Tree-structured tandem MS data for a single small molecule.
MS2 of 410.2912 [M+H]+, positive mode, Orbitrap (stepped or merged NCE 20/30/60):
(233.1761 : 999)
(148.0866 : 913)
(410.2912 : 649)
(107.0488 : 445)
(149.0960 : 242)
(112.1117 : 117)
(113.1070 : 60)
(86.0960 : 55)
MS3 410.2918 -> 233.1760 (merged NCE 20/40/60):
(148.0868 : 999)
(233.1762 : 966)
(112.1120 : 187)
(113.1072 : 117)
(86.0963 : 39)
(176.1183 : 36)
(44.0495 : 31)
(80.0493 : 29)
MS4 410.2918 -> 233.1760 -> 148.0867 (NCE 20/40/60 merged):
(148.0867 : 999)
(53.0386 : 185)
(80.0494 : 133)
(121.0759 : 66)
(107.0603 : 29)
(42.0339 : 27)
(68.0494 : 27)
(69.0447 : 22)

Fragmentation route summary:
C24H36N5O+ -(C11H15NO)-> C13H21N4+ -(C5H11N)-> C8H10N3+
formula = C24H35N5O
smiles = CCCN1CCN(c2ncc3c(n2)CCN(Cc2ccc(OC(C)C)cc2)C3)CC1
name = 1-(6-{[4-(PROPAN-2-YLOXY)PHENYL]METHYL}-5H,6H,7H,8H-PYRIDO[4,3-D]PYRIMIDIN-2-YL)-4-PROPYLPIPERAZINE
